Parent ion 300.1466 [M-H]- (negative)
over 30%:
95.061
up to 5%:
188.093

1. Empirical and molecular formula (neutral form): C15H19N5O2
2. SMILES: Cc1cc(C)n(-c2ccc(N3CCCC(C(=O)O)C3)nn2)n1
3. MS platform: Orbitrap ID-X
4. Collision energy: NCE 60%
